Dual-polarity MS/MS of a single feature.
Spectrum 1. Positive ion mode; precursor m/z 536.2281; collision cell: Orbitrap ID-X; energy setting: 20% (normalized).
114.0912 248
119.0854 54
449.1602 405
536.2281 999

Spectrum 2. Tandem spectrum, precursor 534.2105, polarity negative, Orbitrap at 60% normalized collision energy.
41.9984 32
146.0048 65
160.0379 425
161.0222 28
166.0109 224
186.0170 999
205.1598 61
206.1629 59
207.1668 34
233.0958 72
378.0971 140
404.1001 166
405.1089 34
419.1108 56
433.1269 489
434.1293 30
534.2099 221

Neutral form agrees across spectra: 535.2208 from 536.2281 as [M+H]+, 535.2178 from 534.2105 as [M-H]-.
Question: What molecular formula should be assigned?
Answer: C29H28F3N5O2
Question: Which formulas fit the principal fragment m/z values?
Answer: from the [M+H]+ precursor, 449.1602 C25H20F3N4O+; 114.0912 C6H12NO+
Question: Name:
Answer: AMG-47a
Question: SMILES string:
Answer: Cc1ccc(C(=O)Nc2cccc(C(F)(F)F)c2)cc1-c1ccc2nc(NCCN3CCOCC3)ncc2c1
